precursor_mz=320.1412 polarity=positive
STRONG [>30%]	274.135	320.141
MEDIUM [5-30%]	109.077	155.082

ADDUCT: [M+H]+
NEUTRAL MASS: 319.1332
FORMULA: C16H18FN3O3
NEUTRAL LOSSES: CH2O2 (formic acid (or H2O + CO)) to 274.135
SMILES: Cc1cc(C)n(CC(=O)NC(Cc2ccc(F)cc2)C(=O)O)n1
INSTRUMENT: Bruker timsTOF Pro 2
COLLISION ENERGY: 20 eV
CCS: 172.1
